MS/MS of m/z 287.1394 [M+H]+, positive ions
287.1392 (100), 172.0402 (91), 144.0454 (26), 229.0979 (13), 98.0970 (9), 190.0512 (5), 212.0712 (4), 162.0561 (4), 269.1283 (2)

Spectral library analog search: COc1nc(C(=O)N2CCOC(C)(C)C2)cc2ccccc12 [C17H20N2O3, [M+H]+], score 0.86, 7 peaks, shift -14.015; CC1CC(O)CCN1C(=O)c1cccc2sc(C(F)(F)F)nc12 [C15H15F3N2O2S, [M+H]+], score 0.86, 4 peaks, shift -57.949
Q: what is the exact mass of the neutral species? 286.1317
Formulas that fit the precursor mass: C16H18N2O3 (+1.3 ppm), C11H24FO5P (-8.4 ppm), C9H23N2O6P (+9.6 ppm); 32 CHNOPSFCl formulas within 10 ppm
Write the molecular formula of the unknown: C16H18N2O3
Formula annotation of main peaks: 229.0979 C13H13N2O2+, 212.0712 C13H10NO2+, 172.0402 C10H6NO2+, 144.0454 C9H6NO+, 98.0970 C6H12N+
Structural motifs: amide; benzene ring; pyridine; morpholine
Translate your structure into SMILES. CC1CN(C(=O)c2cc3ccccc3c(=O)[nH]2)CC(C)O1
Name: 3-(2,6-dimethylmorpholine-4-carbonyl)-1,2-dihydroisoquinolin-1-one
Which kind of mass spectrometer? Bruker timsTOF Pro 2
Collision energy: 20 eV
CCS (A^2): 166.0
